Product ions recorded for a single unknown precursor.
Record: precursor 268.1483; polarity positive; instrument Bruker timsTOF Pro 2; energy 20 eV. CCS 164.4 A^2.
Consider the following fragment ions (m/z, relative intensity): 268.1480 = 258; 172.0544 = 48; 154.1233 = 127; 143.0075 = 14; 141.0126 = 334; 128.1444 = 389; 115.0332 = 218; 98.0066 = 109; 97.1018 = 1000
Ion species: [M+H]+. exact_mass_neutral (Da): 267.1405. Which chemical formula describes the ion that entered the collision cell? C13H22N3OS+. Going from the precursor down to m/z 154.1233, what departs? C4H6N2S. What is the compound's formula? C13H21N3OS. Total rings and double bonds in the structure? 5. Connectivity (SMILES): CN(C(=O)NCc1cscn1)C1CCCCCC1.
